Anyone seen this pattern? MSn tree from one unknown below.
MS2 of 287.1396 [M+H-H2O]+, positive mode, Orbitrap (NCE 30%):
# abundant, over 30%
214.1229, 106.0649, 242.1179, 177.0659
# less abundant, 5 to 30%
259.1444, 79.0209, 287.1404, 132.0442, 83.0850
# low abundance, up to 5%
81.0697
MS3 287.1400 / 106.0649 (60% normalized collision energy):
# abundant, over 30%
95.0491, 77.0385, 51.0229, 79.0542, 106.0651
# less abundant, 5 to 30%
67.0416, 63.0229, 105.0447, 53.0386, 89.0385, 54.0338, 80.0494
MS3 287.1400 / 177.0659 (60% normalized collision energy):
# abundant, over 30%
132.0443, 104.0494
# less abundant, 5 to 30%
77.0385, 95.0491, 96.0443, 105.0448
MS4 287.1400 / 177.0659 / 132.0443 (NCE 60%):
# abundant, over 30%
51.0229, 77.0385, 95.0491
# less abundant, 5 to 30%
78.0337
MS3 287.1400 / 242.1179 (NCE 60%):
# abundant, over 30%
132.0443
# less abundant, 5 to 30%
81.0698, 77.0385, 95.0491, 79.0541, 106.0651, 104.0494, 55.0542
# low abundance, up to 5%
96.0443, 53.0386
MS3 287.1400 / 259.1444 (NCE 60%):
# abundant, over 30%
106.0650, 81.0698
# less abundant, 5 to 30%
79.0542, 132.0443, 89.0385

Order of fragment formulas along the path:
C16H19N2O3+, minus C9H11NO3 gives C7H8N+
C16H19N2O3+, minus C7H10O gives C9H9N2O2+, minus CH3NO gives C8H6NO+
C16H19N2O3+, minus CH3NO gives C15H16NO2+
C16H19N2O3+, minus CO gives C15H19N2O2+
MolecularFormula: C16H20N2O4. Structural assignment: O=C(O)C1CCCC(C(=O)Nc2ccc(CC(N)=O)cc2)C1.
